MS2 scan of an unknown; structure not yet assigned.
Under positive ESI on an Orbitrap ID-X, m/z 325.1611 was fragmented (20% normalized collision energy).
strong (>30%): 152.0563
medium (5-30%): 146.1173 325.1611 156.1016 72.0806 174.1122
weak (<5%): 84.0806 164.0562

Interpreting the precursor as [M+H]+ gives M = 325.1611 - 1.0073, i.e. 324.1538 Da.
Tolerance 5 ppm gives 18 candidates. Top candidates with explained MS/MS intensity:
C13H28N2O3S2 -1.0 ppm, 100%
C12H24N2O8 +1.7 ppm, 27%
C13H20N6O4 -2.4 ppm, 100%
C12H23F2N4O2P +3.6 ppm, 96%
Candidate C13H20N6O4 preferred (-2.4 ppm, RDBE 7); candidates such as C13H28N2O3S2 achieve the same coverage only with more heteroatom kinds.
How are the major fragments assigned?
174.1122 C8H16NO3+, loss of C5H5N5O
156.1016 C8H14NO2+, loss of C5H7N5O2
152.0563 C5H6N5O+, loss of C8H15NO3; protonated guanine
146.1173 C7H16NO2+, loss of C6H5N5O2
84.0806 C5H10N+, loss of C8H11N5O4
72.0806 C4H10N+, loss of C9H11N5O4; valine immonium
Hit: Valacyclovir, C13H20N6O4, CC(C)C(N)C(=O)OCCOCn1cnc2c(=O)nc(N)[nH]c21
Class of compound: Amino acids, peptides, and analogues
